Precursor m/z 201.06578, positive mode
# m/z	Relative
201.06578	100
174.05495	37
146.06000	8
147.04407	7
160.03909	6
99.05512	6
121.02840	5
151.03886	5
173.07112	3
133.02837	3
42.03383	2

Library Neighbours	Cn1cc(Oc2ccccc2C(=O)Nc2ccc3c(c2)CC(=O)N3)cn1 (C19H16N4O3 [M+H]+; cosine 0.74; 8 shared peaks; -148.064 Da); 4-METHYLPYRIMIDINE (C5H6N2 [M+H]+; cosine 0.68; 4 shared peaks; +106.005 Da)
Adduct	[M+H-H2O]+
Candidate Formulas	C11H10N2O3 (-0.3 ppm), C8H14ClF3O (+2.5 ppm), C6H11ClN6O (+3.6 ppm), C6H13F3N2OS (-4.6 ppm); 6 CHNOPSFCl formulas within 5 ppm
Formula	C11H10N2O3
Fragments	173.07112 C10H9N2O+, 121.02840 C7H5O2+, 99.05512 C4H7N2O+
Neutral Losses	CO (carbon monoxide) to 173.07112
Rdbe	8
Groups	carboxylic acid; benzene ring; pyrazole
Smiles	Cn1cc(Oc2ccccc2C(=O)O)cn1
Instrument	Orbitrap ID-X
Collision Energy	30% (normalized)
